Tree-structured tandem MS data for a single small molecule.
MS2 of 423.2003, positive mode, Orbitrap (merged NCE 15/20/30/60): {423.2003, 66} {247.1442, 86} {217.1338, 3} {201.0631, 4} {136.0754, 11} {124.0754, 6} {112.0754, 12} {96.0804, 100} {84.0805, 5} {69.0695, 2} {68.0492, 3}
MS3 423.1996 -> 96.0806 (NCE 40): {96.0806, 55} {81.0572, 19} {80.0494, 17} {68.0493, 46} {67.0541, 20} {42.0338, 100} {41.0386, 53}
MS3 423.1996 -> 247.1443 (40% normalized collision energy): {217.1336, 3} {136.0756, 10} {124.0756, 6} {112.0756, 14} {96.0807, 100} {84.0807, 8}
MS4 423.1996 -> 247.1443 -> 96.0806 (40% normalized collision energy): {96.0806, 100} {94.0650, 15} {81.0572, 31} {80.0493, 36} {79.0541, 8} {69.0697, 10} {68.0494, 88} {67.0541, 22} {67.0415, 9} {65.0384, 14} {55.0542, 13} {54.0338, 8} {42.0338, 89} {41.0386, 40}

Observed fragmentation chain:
C21H26F3N4O2+ -(C15H16F3N3O2)-> C6H10N+
C21H26F3N4O2+ -(C7H7F3N2)-> C14H19N2O2+ -(C8H9NO2)-> C6H10N+
{"adduct": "[M+H]+", "formula": "C21H25F3N4O2", "smiles": "COc1ccccc1NC(=O)CN1CCCC(N(C)c2ncccc2C(F)(F)F)C1", "name": "N-(2-methoxyphenyl)-2-(3-{methyl[3-(trifluoromethyl)pyridin-2-yl]amino}piperidin-1-yl)acetamide"}
